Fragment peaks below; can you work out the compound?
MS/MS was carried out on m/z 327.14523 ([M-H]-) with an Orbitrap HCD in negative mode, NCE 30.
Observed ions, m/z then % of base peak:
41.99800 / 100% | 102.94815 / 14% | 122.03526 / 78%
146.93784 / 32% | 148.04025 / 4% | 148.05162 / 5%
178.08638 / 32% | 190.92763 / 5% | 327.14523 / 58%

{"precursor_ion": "C17H19N4O3-", "fragments": "148.05162 C7H6N3O-; 148.04025 C8H6NO2-; 41.99800 CNO-", "diagnostic_ions": "41.99800 = cyanate", "formula": "C17H20N4O3", "smiles": "CC(C)Oc1ccc(C(=O)NCCNC(=O)c2cnccn2)cc1"}
